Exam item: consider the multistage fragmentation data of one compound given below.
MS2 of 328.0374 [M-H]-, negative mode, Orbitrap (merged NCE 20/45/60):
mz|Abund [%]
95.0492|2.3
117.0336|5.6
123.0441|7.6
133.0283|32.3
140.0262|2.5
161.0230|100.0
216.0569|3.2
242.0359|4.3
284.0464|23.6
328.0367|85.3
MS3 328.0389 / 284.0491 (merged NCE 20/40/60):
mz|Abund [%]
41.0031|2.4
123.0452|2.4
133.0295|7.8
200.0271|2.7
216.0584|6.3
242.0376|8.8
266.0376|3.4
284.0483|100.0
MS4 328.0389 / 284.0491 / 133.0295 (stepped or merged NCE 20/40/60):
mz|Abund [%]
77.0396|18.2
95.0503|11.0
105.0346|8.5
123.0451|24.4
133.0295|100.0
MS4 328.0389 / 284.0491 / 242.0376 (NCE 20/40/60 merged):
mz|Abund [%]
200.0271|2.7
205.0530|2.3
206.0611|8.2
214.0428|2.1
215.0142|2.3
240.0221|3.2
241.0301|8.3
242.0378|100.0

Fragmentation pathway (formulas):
C17H11ClNO4-, minus CO2 gives C16H11ClNO2-, minus C8H6ClN gives C8H5O2-
C17H11ClNO4-, minus CO2 gives C16H11ClNO2-, minus C2H2O gives C14H9ClNO-
{"formula": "C17H12ClNO4", "smiles": "Cc1ccc(Cl)cc1NC(=O)c1cc2ccc(O)cc2oc1=O"}
